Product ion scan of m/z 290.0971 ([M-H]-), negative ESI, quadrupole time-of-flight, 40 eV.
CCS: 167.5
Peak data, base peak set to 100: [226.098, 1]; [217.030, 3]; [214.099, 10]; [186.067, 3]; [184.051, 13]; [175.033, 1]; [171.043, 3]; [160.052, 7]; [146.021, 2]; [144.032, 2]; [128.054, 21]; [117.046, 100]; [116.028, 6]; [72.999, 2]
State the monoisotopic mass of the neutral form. 291.1041
Formula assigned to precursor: C14H16N3O2S-
Neutral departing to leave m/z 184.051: C4H10OS
Which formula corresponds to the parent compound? C14H17N3O2S
Number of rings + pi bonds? 8
SMILES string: CC1(C)CN(C(=O)c2n[nH]c3ccccc23)CCS1=O
